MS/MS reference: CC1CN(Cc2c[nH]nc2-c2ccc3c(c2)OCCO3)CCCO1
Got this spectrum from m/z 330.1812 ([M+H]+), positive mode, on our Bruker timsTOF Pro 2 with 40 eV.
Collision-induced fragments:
strong (>30%): 215.082 [C12H11N2O2+]
medium (5-30%): 159.056 [C9H7N2O+] 187.053 188.071 198.056 [C12H8NO2+]
weak (<5%): 116.108 [C6H14NO+] 131.062 [C8H7N2+] 132.045
Ion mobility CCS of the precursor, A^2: 173.2
